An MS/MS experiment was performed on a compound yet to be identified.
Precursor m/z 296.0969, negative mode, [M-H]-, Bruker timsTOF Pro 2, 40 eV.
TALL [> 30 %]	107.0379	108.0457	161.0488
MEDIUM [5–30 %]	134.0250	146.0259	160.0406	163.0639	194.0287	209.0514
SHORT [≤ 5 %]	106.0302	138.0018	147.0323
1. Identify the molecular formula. C14H19NO4S
2. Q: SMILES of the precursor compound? CSC(C)C(=O)Nc1cc(C(=O)O)ccc1OC(C)C
